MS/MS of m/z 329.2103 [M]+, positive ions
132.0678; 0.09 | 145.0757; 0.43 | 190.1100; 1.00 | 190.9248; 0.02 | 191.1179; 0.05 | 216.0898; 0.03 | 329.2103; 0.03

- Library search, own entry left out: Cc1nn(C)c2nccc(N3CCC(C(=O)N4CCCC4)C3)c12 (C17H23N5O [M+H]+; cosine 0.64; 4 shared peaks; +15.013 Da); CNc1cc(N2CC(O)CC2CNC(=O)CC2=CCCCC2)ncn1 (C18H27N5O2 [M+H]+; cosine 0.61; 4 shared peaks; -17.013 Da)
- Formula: C19H27N3O2
- Parent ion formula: C19H27N3O2+
- Formula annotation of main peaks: 216.0898 C12H12N2O2+; 191.1179 C11H15N2O+; 190.1100 C11H14N2O+; 145.0757 C9H9N2+; 132.0678 C8H8N2+
- SMILES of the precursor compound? COCCn1cc(NC(=O)NC2CCCCC2C)c2ccccc21
- Which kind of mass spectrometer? Orbitrap ID-X
- Which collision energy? NCE 30%
